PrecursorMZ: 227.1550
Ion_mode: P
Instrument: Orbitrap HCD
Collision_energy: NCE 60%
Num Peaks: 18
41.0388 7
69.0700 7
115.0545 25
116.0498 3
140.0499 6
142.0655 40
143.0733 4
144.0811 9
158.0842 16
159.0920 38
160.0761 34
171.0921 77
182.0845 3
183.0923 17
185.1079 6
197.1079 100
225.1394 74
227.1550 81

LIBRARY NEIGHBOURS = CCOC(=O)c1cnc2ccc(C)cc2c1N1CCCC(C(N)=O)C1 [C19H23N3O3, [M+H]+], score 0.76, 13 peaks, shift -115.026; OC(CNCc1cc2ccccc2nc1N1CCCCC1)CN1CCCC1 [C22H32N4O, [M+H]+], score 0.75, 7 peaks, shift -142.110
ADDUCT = [M+H]+
NEUTRAL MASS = 226.1470
FORMULA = C15H18N2
FRAGMENTS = 197.1079 C13H13N2+, 183.0923 C12H11N2+, 171.0921 C11H11N2+, 159.0920 C10H11N2+, 142.0655 C10H8N+
CLASS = Quinolines and derivatives / Aminoquinolines and derivatives
SMILES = Cc1cc(N2CCCCC2)nc2ccccc12
